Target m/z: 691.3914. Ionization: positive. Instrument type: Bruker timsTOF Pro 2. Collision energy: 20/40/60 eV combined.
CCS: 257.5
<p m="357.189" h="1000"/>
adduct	[2M+Na]+
formula	C17H26N4O3
